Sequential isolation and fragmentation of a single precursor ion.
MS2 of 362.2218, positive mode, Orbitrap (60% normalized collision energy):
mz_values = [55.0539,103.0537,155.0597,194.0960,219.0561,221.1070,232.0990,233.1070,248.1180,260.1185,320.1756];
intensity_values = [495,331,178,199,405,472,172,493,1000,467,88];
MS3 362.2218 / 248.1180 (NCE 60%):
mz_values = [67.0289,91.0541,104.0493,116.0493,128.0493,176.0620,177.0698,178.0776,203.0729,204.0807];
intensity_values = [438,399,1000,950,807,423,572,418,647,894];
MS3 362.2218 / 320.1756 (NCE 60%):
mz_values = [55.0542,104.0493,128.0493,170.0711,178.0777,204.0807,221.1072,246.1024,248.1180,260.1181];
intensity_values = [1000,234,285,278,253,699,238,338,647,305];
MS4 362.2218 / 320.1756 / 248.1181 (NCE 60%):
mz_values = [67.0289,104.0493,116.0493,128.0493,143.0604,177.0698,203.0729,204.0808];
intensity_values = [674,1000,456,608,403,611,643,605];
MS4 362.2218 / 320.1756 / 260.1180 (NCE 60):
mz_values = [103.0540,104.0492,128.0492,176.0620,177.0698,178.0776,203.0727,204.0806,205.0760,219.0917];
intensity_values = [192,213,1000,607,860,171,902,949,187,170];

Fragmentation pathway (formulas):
C23H28N3O+, minus C7H14O gives C16H14N3+
C23H28N3O+, minus C3H6 gives C20H22N3O+, minus C4H8O gives C16H14N3+
C23H28N3O+, minus C3H6 gives C20H22N3O+, minus C3H8O gives C17H14N3+
ADDUCT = [M+H]+
FORMULA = C23H27N3O
SMILES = OCCCCN(c1cnc(-c2ccccc2)c(-c2ccccc2)n1)C(C)C
